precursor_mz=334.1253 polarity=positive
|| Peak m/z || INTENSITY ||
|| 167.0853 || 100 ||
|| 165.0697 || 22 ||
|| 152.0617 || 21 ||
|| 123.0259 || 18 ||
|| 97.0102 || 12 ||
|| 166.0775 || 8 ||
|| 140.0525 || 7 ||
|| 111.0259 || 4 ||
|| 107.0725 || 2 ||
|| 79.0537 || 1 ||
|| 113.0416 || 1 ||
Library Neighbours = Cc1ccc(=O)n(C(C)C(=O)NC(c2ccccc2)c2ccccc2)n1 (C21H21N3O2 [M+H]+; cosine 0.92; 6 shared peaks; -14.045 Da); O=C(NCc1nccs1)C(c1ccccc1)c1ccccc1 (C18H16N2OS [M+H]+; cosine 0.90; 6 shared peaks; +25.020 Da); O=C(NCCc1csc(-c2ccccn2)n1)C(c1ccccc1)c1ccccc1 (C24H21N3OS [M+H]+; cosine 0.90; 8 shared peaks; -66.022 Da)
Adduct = [M+H-H2O]+
Candidate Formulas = C10H21ClF3N5O3 (+0.2 ppm), C13H22F5NO2S (-1.6 ppm), C12H25Cl2F2N3O2 (-1.7 ppm), C21H21NO2S (-2.0 ppm), C18H23Cl2N3 (+4.8 ppm); 35 CHNOPSFCl formulas within 5 ppm
Formula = C21H21NO2S
Smiles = OC(CNC(=O)C(c1ccccc1)c1ccccc1)c1sccc1C
Instrument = Orbitrap ID-X
Collision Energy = 60% (normalized)
